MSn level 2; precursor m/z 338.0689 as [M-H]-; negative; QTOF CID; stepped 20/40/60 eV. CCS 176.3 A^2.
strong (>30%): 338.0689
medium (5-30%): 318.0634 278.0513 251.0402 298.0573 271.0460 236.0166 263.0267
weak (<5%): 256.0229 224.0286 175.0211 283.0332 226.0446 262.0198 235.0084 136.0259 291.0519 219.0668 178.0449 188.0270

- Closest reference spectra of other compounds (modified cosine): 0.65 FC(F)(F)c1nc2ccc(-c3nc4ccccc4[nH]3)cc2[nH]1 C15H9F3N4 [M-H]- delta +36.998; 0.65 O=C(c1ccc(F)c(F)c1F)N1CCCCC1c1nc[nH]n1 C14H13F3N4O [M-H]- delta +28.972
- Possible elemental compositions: C14H12F3N5S (-1.1 ppm), C9H18N5O5PS (-1.3 ppm), C11H13F4N5OS (-4.5 ppm); 90 CHNOPSFCl formulas within 10 ppm
- State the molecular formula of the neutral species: C14H12F3N5S
- Interpreted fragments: 318.0634 C14H10F2N5S-; 298.0573 C14H9FN5S-; 278.0513 C14H8N5S-; 251.0402 C13H7N4S-; 175.0211 C8H5N3S-
- Top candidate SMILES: CCc1cc2c(NCc3ncc(C(F)(F)F)cn3)ncnc2s1
